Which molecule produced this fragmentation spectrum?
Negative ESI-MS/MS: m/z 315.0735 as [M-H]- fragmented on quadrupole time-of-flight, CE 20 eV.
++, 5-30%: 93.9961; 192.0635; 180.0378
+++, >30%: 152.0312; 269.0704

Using [M-H]-, the arithmetic 315.0735 + 1.0073 gives 316.0808 Da for M.
Against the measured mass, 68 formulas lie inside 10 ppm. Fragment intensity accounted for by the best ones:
C12H14F2N4O2S +0.7 ppm, 100%
C11H13FN4O6 -3.6 ppm, 100%
C12H17N2O6P -5.2 ppm, 100%
Product-ion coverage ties C12H14F2N4O2S with C11H13FN4O6; formula assigned as C12H14F2N4O2S (+0.7 ppm, RDBE 7).
Explaining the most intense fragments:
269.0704 C11H11F2N4S-, loss of CH2O2
180.0378 C8H4F2N3-, loss of C4H9NO2S
93.9961 CH4NO2S-, loss of C11H9F2N3
Answer: C12H14F2N4O2S, CC(C)(NS(C)(=O)=O)c1cn(-c2cccc(F)c2F)nn1
